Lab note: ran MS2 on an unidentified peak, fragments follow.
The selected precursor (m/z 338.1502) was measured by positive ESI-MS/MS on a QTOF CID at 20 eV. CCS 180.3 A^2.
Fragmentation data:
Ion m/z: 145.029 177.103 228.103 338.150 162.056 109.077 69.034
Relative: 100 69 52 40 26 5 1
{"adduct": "[M+H]+", "neutral_mass": "337.1426", "precursor_ion": "C19H20N3O3+", "fragments": "228.103 C14H14NO2+; 177.103 C10H13N2O+; 162.056 C9H8NO2+; 145.029 C9H5O2+; 109.077 C6H9N2+", "formula": "C19H19N3O3", "rdbe": "12", "groups": "amide; benzene ring; furan", "smiles": "O=C(NC1(c2noc(C3CC3)n2)CCCC1)c1coc2ccccc12"}
